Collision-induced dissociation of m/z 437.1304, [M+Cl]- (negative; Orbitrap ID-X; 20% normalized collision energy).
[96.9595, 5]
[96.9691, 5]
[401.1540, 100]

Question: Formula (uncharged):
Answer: C21H26N2O4S
Question: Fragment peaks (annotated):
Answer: 401.1540 C21H25N2O4S-, 96.9595 HO4S-
Question: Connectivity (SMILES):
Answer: CCOc1ccc(S(=O)(=O)Nc2ccccc2C(=O)NC2CCCCC2)cc1
